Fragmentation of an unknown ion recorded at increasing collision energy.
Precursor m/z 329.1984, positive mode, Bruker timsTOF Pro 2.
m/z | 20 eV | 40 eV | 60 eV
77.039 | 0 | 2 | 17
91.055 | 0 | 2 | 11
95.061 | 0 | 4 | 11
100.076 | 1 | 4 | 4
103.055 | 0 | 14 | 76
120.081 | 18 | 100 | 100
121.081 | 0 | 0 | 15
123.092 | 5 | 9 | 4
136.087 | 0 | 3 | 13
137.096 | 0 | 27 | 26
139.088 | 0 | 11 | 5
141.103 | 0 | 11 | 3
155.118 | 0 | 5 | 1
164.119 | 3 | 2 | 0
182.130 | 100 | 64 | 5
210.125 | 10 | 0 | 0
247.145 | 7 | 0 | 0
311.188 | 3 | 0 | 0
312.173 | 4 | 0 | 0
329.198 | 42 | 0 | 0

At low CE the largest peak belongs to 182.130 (C9H16N3O+); by high CE, 120.081 (C8H10N+) is largest.
1. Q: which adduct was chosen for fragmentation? [M+H]+
2. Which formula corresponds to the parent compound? C18H24N4O2
3. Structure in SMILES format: Cn1cc(C2(C)CN(C(=O)C(N)Cc3ccccc3)CCO2)cn1
4. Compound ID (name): (2S)-2-amino-1-[2-methyl-2-(1-methyl-1H-pyrazol-4-yl)morpholin-4-yl]-3-phenylpropan-1-one
